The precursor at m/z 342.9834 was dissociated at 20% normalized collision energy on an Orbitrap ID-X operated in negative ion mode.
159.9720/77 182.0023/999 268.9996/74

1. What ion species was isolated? [M-H]-
2. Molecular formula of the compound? C12H10Cl2N4O2S
3. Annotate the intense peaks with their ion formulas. 182.0023 C6H4N3O2S-; 159.9720 C6H4Cl2N-
4. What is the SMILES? Cc1n[nH]c(SCC(=O)Nc2c(Cl)cccc2Cl)nc1=O
